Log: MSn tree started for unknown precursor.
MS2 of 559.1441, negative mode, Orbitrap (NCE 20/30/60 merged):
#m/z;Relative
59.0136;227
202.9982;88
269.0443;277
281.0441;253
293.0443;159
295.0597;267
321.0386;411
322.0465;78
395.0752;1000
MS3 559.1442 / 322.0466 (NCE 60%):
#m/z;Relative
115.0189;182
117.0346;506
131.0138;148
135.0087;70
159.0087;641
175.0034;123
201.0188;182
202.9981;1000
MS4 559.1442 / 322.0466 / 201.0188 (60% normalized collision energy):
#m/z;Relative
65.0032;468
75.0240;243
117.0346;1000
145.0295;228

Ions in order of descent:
C27H27O13-, minus C9H17O7 gives C18H10O6-
Adduct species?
[M-H]-
MolecularFormula:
C27H28O13
Identify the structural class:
Flavonoid glycosides
Classification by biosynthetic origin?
Shikimates and Phenylpropanoids > Flavonoids > Flavones
Structure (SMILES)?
CC1OC(c2c(O)cc3oc(-c4ccc(O)cc4)cc(=O)c3c2O)C(OC2OC(C)C(O)C(O)C2O)C(O)C1=O
Name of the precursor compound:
Apimaysin
